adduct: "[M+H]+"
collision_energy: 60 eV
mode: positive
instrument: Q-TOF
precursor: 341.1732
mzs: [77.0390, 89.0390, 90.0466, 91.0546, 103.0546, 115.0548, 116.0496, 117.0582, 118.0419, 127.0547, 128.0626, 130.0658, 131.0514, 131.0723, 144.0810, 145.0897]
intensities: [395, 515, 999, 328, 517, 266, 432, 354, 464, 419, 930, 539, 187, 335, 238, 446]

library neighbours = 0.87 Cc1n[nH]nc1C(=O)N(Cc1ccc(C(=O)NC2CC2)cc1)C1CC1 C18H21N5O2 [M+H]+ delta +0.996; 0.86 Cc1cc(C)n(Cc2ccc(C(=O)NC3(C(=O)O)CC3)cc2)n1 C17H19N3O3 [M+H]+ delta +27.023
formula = C17H20N6O2
fragments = 130.0658 C9H8N+; 128.0626 C10H8+; 90.0466 C7H6+
rdbe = 11
smiles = O=C(NC1CC1)c1ccc(CN(C(=O)Cn2cnnn2)C2CC2)cc1
